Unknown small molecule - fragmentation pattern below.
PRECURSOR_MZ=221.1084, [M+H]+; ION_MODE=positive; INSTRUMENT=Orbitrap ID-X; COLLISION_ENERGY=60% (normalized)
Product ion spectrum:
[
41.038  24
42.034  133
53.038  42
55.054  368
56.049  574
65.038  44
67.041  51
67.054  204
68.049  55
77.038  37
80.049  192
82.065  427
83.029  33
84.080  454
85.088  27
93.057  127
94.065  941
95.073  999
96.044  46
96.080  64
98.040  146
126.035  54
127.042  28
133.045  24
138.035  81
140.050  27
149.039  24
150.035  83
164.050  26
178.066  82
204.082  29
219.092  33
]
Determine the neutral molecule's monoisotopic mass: 220.1012. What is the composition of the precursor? C12H14FN2O+. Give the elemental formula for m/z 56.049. C3H6N+. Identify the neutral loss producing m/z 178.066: C2H5N. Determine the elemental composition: C12H13FN2O. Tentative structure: Fc1ccc2c(C3CCNCC3)noc2c1.
